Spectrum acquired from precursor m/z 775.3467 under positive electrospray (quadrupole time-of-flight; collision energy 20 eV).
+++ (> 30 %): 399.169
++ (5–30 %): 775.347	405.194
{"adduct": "[2M+Na]+", "neutral_mass": "376.1787", "formula": "C23H24N2O3", "fragments": "399.169 C23H24N2NaO3+"}
